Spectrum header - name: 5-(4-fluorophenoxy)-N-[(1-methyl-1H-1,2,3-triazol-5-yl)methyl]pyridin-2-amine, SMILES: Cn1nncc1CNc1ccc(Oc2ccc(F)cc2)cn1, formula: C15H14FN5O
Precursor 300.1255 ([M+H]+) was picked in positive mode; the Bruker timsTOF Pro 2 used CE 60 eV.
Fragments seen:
Product m/z	78.034	79.042	81.045	83.030	84.056	95.030	105.045	106.053	109.045	113.040	133.045	140.050	158.041	160.057	161.041	170.041	188.052	190.067	217.078
Intensity	0.12	0.09	0.05	0.05	0.42	0.03	0.10	0.27	0.07	0.02	1.00	0.18	0.06	0.08	0.02	0.03	0.13	0.03	0.15
label	C5H4N+	-	C4H5N2+	C5H4F+	C3H6N3+	C6H4F+	C6H5N2+	-	C7H6F+	C6H6FO+	-	-	C10H5FN+	C10H7FN+	-	C11H5FN+	C11H7FNO+	C11H9FNO+	C12H10FN2O+
